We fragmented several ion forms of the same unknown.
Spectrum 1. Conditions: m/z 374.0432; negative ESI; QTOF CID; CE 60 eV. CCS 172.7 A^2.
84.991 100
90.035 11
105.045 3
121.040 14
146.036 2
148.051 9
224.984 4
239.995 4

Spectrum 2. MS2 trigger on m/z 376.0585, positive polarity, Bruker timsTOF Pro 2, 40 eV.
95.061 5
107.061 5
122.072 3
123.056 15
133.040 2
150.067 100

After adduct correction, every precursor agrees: 375.0505 from 374.0432 as [M-H]-; 375.0512 from 376.0585 as [M+H]+.
Formula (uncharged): C14H12F3N3O4S. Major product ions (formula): from the [M+H]+ precursor, 123.056 C6H7N2O+. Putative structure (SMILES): O=c1[nH]cnc2c1CCN(S(=O)(=O)c1cccc(OC(F)(F)F)c1)C2.
